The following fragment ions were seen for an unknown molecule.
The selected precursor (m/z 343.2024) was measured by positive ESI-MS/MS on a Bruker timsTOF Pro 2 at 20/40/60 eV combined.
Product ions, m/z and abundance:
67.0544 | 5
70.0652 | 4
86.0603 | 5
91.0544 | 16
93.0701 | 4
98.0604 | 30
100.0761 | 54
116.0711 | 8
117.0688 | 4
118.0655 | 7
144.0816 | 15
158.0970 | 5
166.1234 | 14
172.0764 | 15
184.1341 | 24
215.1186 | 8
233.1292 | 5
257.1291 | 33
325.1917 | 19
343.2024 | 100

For [M+H]+ the neutral molecule weighs 343.2024 - 1.0073 = 342.1951.
39 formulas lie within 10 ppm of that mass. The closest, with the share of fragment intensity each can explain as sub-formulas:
C11H28FN6O3P +2.0 ppm, 77%
C20H26N2O3 +2.3 ppm, 99%
C10H24F2N8O3 +3.4 ppm, 78%
C14H27N6O2P +5.3 ppm, 90%
C13H23FN8O2 +6.8 ppm, 90%
The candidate C20H26N2O3 wins on explained fragment intensity; error +2.3 ppm, RDBE 9.
Interpretation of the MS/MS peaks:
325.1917 C20H25N2O2+, loss of water (H2O)
257.1291 C15H17N2O2+, loss of C5H10O
184.1341 C10H18NO2+, loss of C10H9NO
172.0764 C11H10NO+, loss of C9H17NO2
100.0761 C5H10NO+, loss of C15H17NO2; methylene-morpholinium
98.0604 C5H8NO+, loss of C15H19NO2
91.0544 C7H7+, loss of C13H20N2O3
Annotated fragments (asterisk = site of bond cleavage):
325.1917 *C1CCCC1C1COCCN1Cc1cc(-c2ccc(C)cc2)no1
257.1291 *C1COCCN1Cc1cc(-c2ccc(C)cc2)no1
184.1341 *CN1CCOCC1C1CCCC1O
172.0764 *Cc1cc(-c2ccc(C)cc2)no1
We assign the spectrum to 2-(4-{[3-(4-methylphenyl)-1,2-oxazol-5-yl]methyl}morpholin-3-yl)cyclopentan-1-ol, formula C20H26N2O3, SMILES Cc1ccc(-c2cc(CN3CCOCC3C3CCCC3O)on2)cc1.
Exact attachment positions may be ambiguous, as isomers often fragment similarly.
